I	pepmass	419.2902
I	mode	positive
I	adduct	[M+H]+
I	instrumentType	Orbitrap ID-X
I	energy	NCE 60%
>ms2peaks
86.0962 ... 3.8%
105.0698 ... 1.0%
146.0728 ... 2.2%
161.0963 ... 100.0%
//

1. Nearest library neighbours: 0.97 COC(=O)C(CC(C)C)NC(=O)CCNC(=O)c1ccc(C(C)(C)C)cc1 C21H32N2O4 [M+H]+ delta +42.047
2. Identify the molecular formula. C24H38N2O4
3. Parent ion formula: C24H39N2O4+
4. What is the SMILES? COC(=O)C(CC(C)C)NC(=O)C(CC(C)C)NC(=O)c1ccc(C(C)(C)C)cc1
